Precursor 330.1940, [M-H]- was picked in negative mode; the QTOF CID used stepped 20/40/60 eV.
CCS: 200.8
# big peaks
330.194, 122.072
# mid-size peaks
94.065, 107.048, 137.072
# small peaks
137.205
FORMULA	C17H25N5O2
FRAGMENTS	137.072 C7H9N2O-, 122.072 C6H8N3-, 94.065 C6H8N-
GROUPS	amide
SMILES	CCc1nc(C(C)NC(=O)c2cc(C)n(C3CCOC3)c2C)n[nH]1
